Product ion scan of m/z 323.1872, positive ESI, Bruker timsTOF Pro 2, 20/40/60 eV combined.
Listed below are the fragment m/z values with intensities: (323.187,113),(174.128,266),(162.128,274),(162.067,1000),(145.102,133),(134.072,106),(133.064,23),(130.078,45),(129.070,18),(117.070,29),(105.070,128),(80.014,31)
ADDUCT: [M+H]+
FORMULA: C19H22N4O
SMILES: COc1ccc2nc(CN3CCC(c4cccc(C)c4)C3)[nH]c2n1
